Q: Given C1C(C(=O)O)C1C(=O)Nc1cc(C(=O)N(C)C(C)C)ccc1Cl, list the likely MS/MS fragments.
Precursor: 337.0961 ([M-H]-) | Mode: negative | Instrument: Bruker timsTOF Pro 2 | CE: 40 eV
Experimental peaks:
#mass/charge  int [%]  Annotation
89.0277  2.2  C6H3N-
90.0336  4.7  C6H4N-
117.0217  9.9
147.0558  14.5  C8H7N2O-
157.0525  6.6  C7H10ClN2-
189.1036  55.1  C11H13N2O-
225.0803  100.0  C11H14ClN2O-
257.1289  7.1  C15H17N2O2-
Ion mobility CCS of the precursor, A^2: 176.1
